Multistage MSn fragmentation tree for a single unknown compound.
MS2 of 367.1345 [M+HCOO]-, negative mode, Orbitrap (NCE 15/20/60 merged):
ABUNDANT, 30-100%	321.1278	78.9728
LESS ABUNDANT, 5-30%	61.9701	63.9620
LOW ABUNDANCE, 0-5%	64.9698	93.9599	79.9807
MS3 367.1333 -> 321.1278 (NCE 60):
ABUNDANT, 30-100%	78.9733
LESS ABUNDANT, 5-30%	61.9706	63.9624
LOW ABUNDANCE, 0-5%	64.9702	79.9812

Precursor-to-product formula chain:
C17H23N2O5S- -(CH2O2)-> C16H21N2O3S-
Q: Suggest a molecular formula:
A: C16H22N2O3S
Q: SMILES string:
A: NS(=O)(=O)Cc1cccc(C(=O)NC2CC23CCCCC3)c1
